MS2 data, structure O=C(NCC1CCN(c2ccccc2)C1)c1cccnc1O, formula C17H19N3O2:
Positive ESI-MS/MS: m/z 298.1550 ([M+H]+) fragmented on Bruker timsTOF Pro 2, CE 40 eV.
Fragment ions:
94.0291  12 [C5H4NO+]
106.0656  20 [C7H8N+]
122.0242  100 [C6H4NO2+]
124.0398  14 [C6H6NO2+]
132.0812  8 [C9H10N+]
158.0970  15 [C11H12N+]
160.1128  37 [C11H14N+]
177.1393  8 [C11H17N2+]
CCS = 168.7
